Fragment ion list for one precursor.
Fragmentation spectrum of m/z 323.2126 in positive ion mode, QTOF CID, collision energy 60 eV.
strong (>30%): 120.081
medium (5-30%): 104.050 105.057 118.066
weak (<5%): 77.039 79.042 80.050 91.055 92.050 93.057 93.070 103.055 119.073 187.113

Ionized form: [M+H]+. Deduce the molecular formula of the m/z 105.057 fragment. C7H7N+. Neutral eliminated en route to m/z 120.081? C13H17NO. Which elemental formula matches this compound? C21H26N2O. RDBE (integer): 10. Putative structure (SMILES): N(CC(C)c1ccncc1)C(=O)c1ccc(C2CCCCC2)cc1.
